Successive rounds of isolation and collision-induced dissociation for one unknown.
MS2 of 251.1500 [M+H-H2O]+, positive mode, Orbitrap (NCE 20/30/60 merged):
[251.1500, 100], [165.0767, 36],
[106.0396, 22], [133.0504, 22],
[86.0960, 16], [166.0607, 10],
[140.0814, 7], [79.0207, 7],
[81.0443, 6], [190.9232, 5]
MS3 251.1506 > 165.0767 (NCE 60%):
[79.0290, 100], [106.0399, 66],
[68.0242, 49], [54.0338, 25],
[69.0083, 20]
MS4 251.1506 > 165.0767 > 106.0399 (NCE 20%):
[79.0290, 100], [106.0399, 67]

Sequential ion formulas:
C12H19N4O2+ -(C5H10O)-> C7H9N4O+ -(C2H5NO)-> C5H4N3+
{"formula": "C12H20N4O3", "smiles": "COCc1ccnc(NC(=O)NC(CO)C(C)C)n1"}
